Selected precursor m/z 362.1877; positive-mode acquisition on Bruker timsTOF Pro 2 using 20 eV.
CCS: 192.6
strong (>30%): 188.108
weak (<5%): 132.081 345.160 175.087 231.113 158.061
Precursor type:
[M+H]+
So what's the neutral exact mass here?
361.1790
Which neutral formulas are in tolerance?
C22H23N3O2 (+3.9 ppm), C12H21F2N9O2 (+5.0 ppm), C17H23F4N3O (+7.5 ppm); 55 CHNOPSFCl formulas within 10 ppm
Deduce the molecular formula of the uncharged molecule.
C22H23N3O2
Assign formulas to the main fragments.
345.160 C22H21N2O2+; 188.108 C12H14NO+; 132.081 C9H10N+
Structure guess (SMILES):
Cc1ccc2[nH]c(C(=O)NC(C)c3cccc(N4CCCC4=O)c3)cc2c1
